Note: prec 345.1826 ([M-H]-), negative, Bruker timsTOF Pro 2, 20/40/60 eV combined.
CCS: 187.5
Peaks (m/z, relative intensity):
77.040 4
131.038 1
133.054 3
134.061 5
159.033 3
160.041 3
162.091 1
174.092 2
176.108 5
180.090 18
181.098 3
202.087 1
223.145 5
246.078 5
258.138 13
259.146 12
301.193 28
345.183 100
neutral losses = CO2 (carbon dioxide) to 301.193
formula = C19H26N2O4
smiles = CC(C)N(CC(=O)N1CCCCCC1)C(=O)c1ccc(C(=O)O)cc1
